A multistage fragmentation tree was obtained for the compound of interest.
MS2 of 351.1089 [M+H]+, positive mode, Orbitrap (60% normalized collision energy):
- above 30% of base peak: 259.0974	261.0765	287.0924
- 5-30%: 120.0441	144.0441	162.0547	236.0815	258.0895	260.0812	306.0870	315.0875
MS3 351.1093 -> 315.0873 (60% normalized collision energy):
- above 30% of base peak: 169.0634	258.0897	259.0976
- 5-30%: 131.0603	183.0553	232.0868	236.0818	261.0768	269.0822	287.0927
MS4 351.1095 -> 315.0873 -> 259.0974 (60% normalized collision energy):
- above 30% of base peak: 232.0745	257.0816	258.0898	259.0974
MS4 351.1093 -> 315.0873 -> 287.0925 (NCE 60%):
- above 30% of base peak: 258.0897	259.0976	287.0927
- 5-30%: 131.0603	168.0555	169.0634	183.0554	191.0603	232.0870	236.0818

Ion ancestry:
C18H15N4O4+ -(H4O2)-> C18H11N4O2+ -(C2O2)-> C16H11N4+
C18H15N4O4+ -(H4O2)-> C18H11N4O2+ -(CO)-> C17H11N4O+
Give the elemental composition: C18H14N4O4
Q: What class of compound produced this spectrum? Benzenoids > Benzene and substituted derivatives > Benzoic acids and derivatives
Identify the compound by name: Bisanilinopyrimidine, 3q
Report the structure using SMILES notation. c1ccc(Nc2ccnc(Nc3cccc(C(=O)O)c3)n2)c(C(=O)O)c1
